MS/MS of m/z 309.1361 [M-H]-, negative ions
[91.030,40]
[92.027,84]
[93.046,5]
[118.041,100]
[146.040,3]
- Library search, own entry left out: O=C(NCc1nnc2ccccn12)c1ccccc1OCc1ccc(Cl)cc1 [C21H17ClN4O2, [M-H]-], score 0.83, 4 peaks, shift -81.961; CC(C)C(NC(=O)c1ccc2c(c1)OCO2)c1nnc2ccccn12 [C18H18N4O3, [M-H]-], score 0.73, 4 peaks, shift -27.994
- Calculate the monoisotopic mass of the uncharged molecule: 310.1430
- Formula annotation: C17H18N4O2
- Determine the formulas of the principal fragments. 118.041 C6H4N3-
- Propose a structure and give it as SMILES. CCCOc1ccc(C(=O)NCc2nnc3ccccn23)cc1
- Instrument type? Bruker timsTOF Pro 2
- Collision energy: 60 eV
- Collision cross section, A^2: 183.8
